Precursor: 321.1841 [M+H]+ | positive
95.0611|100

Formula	C15H21FN6O
Smiles	Cn1cc(CN2CC(F)CC2CNC(=O)Cc2ccn[nH]2)cn1
Name	N-{[(2S,4S)-4-fluoro-1-[(1-methyl-1H-pyrazol-4-yl)methyl]pyrrolidin-2-yl]methyl}-2-(1H-pyrazol-5-yl)acetamide
Instrument	Bruker timsTOF Pro 2
Collision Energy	40 eV
Ccs	174.2
